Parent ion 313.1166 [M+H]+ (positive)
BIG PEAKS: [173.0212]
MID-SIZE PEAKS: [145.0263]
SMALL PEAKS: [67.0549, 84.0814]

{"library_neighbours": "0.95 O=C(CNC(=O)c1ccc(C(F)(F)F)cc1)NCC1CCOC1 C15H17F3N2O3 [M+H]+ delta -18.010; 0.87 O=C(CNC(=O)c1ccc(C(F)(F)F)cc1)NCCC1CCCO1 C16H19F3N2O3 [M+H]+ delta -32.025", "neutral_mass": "312.1086", "formula": "C15H15F3N2O2", "precursor_ion": "C15H16F3N2O2+", "groups": "amide; benzene ring; trifluoromethyl", "smiles": "O=C(NCC(=O)N1CC2(CC2)C1)c1ccccc1C(F)(F)F", "instrument": "Bruker timsTOF Pro 2", "collision_energy": "40 eV", "ccs": "167.9"}
